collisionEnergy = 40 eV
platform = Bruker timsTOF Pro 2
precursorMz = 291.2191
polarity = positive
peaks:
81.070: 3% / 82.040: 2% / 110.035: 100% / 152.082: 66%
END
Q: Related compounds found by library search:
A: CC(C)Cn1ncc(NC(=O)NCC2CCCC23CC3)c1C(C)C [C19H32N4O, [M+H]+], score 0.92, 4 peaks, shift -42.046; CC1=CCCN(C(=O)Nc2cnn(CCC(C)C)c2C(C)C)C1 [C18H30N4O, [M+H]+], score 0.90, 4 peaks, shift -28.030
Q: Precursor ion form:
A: [M+H]+
Q: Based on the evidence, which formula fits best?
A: C16H26N4O
Q: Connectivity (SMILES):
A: CCCn1cc(NC(=O)N2CC3(CCC3)C2C(C)C)cn1
